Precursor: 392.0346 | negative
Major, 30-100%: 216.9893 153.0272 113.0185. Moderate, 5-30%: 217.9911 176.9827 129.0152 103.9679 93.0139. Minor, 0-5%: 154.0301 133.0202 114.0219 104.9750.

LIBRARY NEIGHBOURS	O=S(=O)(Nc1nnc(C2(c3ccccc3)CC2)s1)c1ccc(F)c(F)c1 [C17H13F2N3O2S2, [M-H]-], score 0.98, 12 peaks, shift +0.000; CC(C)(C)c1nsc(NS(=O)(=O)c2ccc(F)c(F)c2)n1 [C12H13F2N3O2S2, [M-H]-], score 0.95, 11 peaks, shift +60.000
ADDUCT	[M-H]-
CANDIDATE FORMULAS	C10H15Cl2F2N5O5 (+0.1 ppm), C17H13F2N3O2S2 (+0.4 ppm), C17H13FNO7P (+1.3 ppm), C10H17ClFN3O8S (+2.5 ppm), C11H9F6N3O6 (+5.9 ppm); 199 CHNOPSFCl formulas within 10 ppm
FORMULA	C17H13F2N3O2S2
FRAGMENTS	176.9827 C6H3F2O2S-, 93.0139 C6H2F-
NAME	3,5-difluoro-N-[5-(1-phenylcyclopropyl)-1,3,4-thiadiazol-2-yl]benzene-1-sulfonamide
SMILES	c1(S(=O)(=O)Nc2nnc(C3(c4ccccc4)CC3)s2)cc(F)cc(F)c1
INSTRUMENT	Bruker timsTOF Pro 2
COLLISION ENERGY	60 eV
CCS	187.3
